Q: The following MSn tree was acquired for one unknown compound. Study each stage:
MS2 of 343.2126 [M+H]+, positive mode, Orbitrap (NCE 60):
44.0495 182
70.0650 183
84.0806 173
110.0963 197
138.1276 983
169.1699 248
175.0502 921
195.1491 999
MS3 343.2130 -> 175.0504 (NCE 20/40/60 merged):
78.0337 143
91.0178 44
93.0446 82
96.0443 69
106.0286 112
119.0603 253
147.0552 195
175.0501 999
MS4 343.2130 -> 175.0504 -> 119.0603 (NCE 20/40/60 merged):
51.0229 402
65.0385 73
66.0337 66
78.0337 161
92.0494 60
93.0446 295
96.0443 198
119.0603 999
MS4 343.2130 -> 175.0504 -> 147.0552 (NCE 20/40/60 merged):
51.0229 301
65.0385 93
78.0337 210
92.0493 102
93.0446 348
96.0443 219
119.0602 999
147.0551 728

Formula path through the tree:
C19H27N4O2+ -(C10H20N2)-> C9H7N2O2+ -(C2O2)-> C7H7N2+
C19H27N4O2+ -(C10H20N2)-> C9H7N2O2+ -(CO)-> C8H7N2O+
State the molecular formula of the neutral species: C19H26N4O2
What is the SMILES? N1(C(=O)Nc2cccc3oc(C)nc23)CCCC2(CCN(C)CC2)C1
